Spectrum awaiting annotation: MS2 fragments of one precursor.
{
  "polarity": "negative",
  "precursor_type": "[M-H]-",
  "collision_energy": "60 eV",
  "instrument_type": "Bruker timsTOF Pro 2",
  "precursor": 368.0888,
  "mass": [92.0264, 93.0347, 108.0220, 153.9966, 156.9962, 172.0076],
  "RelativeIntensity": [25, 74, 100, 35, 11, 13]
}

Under [M-H]-, neutral M equals 368.0888 + 1.0073 = 369.0961 Da.
Accurate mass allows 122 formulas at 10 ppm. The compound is C16H17F2N3O3S (+0.6 ppm, 9 rings plus double bonds).
Consistent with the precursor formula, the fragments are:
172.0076 C6H6NO3S-, loss of C10H10F2N2
156.9962 C6H5O3S-, loss of C10H11F2N3
153.9966 C6H4NO2S-, loss of C10H12F2N2O
93.0347 C6H5O-, loss of C10H11F2N3O2S
Interpreted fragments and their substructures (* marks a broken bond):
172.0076 *NS(=O)(=O)c1ccccc1O*
156.9962 *Oc1ccccc1S(*)(=O)=O
153.9966 *NS(=O)(=O)c1ccccc1*
93.0347 *Oc1ccccc1*
The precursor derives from 2-(difluoromethoxy)-N-[1-(pyridin-2-yl)pyrrolidin-3-yl]benzene-1-sulfonamide (C16H17F2N3O3S), SMILES C(F)(F)Oc1ccccc1S(=O)(=O)NC1CCN(c2ccccn2)C1.
